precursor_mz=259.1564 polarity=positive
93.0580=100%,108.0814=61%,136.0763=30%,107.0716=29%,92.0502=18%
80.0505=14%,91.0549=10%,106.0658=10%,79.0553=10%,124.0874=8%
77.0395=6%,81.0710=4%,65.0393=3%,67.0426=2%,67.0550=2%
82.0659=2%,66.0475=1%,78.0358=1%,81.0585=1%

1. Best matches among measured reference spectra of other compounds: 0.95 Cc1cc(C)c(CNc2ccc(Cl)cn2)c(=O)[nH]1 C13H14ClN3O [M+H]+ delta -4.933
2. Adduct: [M+H]+
3. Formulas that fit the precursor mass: C11H19FN4O2 (-0.3 ppm), C13H23ClN2O (-3.0 ppm), C6H20ClFN8 (+3.0 ppm), C14H18N4O (+4.1 ppm), C13H22O5 (+9.3 ppm); 10 CHNOPSFCl formulas within 10 ppm
4. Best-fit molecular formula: C14H18N4O
5. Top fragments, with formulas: 136.0763 C8H10NO+; 108.0814 C7H10N+; 93.0580 C6H7N+; 92.0502 C6H6N+; 80.0505 C5H6N+
6. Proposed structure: Cc1cc(C)c(CNc2ncc(C)c(C)n2)c(=O)[nH]1
7. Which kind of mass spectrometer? Bruker timsTOF Pro 2
8. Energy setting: 60 eV
